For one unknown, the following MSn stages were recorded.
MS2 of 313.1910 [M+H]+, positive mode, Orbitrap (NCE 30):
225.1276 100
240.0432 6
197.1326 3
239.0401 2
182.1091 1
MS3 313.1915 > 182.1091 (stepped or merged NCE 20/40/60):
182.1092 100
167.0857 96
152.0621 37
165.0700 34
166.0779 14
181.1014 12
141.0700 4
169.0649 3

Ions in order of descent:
C19H25N2O2+ -(C5H11N2O2)-> C14H14+
formula	C19H24N2O2
smiles	Cc1cc(C)cc(Oc2ccc(CNC(=O)C(C)N)cc2C)c1
